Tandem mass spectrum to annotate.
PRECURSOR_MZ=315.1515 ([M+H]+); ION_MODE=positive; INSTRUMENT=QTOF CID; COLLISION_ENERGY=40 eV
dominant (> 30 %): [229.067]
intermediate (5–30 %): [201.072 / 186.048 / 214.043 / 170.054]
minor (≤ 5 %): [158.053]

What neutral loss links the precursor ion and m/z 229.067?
C4H10N2
Elemental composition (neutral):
C18H19FN2O2
Which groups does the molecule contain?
amide, methoxy, primary amine, benzene ring, pyrrolidine, aryl fluoride
Which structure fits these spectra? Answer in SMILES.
COc1ccc(-c2ccc(C(=O)N3CCC(N)C3)c(F)c2)cc1
